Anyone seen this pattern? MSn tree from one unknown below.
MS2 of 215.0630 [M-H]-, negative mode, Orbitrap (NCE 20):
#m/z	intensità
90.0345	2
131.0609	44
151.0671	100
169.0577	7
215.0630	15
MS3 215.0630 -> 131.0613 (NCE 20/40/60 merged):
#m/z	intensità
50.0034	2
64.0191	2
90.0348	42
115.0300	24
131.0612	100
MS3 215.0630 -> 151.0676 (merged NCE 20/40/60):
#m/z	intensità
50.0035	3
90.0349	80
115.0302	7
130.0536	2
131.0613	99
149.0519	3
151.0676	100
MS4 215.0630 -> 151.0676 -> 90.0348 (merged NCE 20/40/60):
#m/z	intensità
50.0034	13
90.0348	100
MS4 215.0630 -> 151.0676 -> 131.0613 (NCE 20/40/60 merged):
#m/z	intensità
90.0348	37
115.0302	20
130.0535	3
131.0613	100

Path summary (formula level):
C9H9F2N2O2- -(CH2F2O2)-> C8H7N2-
C9H9F2N2O2- -(CHFO2)-> C8H8FN2- -(C2H4FN)-> C6H4N-
C9H9F2N2O2- -(CHFO2)-> C8H8FN2- -(FH)-> C8H7N2-
formula	C9H10F2N2O2
smiles	O=C(O)Cn1nc(C(F)F)c2c1CCC2
